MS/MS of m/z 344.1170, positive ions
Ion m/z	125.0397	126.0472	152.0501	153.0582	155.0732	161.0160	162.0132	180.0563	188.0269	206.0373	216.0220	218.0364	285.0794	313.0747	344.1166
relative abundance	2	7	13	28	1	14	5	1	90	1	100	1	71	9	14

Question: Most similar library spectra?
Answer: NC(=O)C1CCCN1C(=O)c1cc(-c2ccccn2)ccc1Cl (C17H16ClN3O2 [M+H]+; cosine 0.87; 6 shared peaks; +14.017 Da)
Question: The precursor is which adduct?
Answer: [M+H]+
Question: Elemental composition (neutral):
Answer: C18H18ClN3O2
Question: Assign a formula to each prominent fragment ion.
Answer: 285.0794 C16H14ClN2O+, 216.0220 C12H7ClNO+, 188.0269 C11H7ClN+
Question: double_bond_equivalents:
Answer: 11
Question: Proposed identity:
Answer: 1-[5-(4-chlorophenyl)pyridine-3-carbonyl]-N-methylpyrrolidine-2-carboxamide
Question: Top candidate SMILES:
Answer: CNC(=O)C1CCCN1C(=O)c1cncc(-c2ccc(Cl)cc2)c1
Question: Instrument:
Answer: Bruker timsTOF Pro 2
Question: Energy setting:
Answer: 20/40/60 eV combined
Question: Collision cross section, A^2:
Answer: 188.0
